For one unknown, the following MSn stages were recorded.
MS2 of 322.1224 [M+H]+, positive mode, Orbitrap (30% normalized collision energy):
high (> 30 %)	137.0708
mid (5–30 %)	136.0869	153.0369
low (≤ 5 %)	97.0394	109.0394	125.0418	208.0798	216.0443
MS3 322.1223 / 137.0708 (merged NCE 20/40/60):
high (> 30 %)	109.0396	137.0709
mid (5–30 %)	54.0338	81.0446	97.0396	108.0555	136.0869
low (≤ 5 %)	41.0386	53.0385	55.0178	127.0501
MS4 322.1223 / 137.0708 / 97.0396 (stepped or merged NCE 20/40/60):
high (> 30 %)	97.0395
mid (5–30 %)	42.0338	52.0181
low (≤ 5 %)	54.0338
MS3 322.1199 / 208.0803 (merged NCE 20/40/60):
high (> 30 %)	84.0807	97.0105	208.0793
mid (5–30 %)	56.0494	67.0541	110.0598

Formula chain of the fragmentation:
C15H20N3O3S+, minus C8H11NO2S gives C7H9N2O+, minus C3H4 gives C4H5N2O+
C15H20N3O3S+, minus C4H6N2O2 gives C11H14NOS+
Formula: C15H19N3O3S
Smiles: Cc1ccc(S(=O)(=O)NCCCn2ncccc2=O)c(C)c1
